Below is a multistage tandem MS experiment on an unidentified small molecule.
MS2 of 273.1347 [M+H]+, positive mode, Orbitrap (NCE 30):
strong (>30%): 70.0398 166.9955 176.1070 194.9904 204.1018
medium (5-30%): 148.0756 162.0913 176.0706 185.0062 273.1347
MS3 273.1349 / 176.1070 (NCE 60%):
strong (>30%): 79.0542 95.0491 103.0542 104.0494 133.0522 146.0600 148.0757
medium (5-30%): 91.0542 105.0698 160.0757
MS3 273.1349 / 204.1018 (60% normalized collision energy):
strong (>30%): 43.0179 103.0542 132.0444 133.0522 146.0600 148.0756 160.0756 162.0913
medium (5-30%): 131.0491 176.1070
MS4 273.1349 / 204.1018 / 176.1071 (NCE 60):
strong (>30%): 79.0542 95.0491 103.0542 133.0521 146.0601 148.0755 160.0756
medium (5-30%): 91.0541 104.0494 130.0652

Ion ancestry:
C14H17N4O2+, minus C3H3N3O gives C11H14NO+
C14H17N4O2+, minus C2H3N3 gives C12H14NO2+, minus CO gives C11H14NO+
- Deduce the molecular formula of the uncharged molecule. C14H16N4O2
- SMILES: CC(C(=O)N1CCCc2cccc(O)c21)n1cncn1
